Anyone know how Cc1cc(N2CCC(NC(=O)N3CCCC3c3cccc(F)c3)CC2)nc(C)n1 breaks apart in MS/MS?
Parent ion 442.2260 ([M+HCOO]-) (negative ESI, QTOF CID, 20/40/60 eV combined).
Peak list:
mz = { 95.031, 137.059, 231.125, 396.221 };
intensity = { 24, 6, 10, 100 };
label = ["C6H4F-", "", "C12H15N4O-", "C22H27FN5O-"]
Collision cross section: 213.1
